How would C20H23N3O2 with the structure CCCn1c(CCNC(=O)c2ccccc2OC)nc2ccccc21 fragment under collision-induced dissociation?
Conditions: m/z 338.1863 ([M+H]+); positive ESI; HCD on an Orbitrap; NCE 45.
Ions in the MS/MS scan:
135.044 45 C8H7O2+
145.076 15 C9H9N2+
187.123 100 C12H15N2+
